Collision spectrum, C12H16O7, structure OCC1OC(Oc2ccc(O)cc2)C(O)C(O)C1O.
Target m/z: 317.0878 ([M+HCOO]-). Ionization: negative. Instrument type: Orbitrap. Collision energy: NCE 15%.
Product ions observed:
[
(44.9978,52) (CHO2-)
(101.0240,2) (C4H5O3-)
(108.0218,4) (C6H4O2-)
(109.0290,17) (C6H5O2-)
(151.0396,7) (C8H7O3-)
(271.0813,100) (C12H15O7-)
]
